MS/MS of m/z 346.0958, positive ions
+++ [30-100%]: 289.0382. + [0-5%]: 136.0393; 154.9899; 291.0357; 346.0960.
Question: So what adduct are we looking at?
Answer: [M+H]+
Question: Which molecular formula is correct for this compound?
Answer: C17H16ClN3O3
Question: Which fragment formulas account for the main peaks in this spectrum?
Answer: 289.0382 C14H10ClN2O3+
Question: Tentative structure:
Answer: c1cc(C(=O)NC2CC2)c(Cl)cc1NC(=O)c1ccn(C)c(=O)c1
Question: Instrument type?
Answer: Bruker timsTOF Pro 2
Question: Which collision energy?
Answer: 20 eV
Question: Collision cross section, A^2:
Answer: 173.8
